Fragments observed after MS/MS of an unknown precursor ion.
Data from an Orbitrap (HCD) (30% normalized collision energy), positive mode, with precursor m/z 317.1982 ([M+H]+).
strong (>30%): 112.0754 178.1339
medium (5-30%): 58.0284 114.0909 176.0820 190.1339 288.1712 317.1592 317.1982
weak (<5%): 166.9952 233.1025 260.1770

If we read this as [M+H]+, the neutral should be 317.1982 - 1.0073 = 316.1909 Da.
At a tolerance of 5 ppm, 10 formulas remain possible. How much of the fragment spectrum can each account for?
C14H25FN4O3 -0.5 ppm, 82%
C8H26FN8O2P +2.8 ppm, 96%
C17H24N4O2 +3.2 ppm, 96%
Parsimony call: C17H24N4O2 (+3.2 ppm, RDBE 8) beats C8H26FN8O2P, which covers the fragments equally but needs more heteroatom kinds.
Sub-formulas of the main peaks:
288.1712 C16H22N3O2+, loss of CH3N
260.1770 C15H22N3O+, loss of C2H3NO
190.1339 C11H16N3+, loss of C6H9NO2
178.1339 C10H16N3+, loss of C7H9NO2
176.0820 C9H10N3O+, loss of C8H15NO
114.0909 C6H12NO+, loss of C11H13N3O
112.0754 C6H10NO+, loss of C11H15N3O
58.0284 C2H4NO+, loss of C15H21N3O
Fragment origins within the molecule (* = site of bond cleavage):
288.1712 *C(=O)CCC(*)(C)C(=O)N1CCC(c2nccc(C)n2)CC1
178.1339 *N1CCC(c2nccc(C)n2)CC1
114.0909 *C1(C)CCC(=O)NC1
112.0754 *C1(C)CCC(=O)NC1
Conclusion: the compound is Cc1ccnc(C2CCN(C(=O)C3(C)CCC(=O)NC3)CC2)n1, formula C17H24N4O2.
